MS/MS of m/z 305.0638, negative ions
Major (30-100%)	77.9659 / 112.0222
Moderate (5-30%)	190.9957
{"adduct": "[M-H]-", "candidate_formulas": "C11H15F5O2S (-0.7 ppm), C11H18N2O4S2 (+0.9 ppm), C19H11FO3 (+6.1 ppm), C11H15FN2O5S (+8.2 ppm), C15H14O7 (-9.4 ppm); 71 CHNOPSFCl formulas within 10 ppm", "formula": "C11H18N2O4S2", "groups": "carboxylic acid; sulfonamide; thiazole", "smiles": "CCc1ncc(S(=O)(=O)NC(CC(C)C)C(=O)O)s1", "instrument": "Bruker timsTOF Pro 2", "collision_energy": "60 eV", "ccs": "166.8"}
